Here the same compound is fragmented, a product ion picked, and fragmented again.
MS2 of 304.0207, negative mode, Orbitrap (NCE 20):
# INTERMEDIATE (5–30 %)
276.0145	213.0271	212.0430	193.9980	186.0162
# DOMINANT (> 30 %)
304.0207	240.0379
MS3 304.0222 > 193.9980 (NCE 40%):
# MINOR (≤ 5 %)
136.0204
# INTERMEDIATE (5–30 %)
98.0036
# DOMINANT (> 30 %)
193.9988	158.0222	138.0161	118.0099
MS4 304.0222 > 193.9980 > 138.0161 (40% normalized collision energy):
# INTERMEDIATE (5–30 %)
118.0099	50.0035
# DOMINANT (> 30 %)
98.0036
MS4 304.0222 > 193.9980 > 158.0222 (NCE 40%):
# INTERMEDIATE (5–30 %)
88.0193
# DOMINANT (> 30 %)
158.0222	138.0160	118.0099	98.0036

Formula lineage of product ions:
C10H6ClF3N5O- -(C3H2N4O)-> C7H4ClF3N- -(ClFH2)-> C7H2F2N-
C10H6ClF3N5O- -(C3H2N4O)-> C7H4ClF3N- -(ClH)-> C7H3F3N-
Question: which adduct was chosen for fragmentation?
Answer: [M-H]-
Question: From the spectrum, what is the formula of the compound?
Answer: C10H7ClF3N5O
Question: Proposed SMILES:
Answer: O=C(Cn1cnnn1)Nc1cc(C(F)(F)F)ccc1Cl
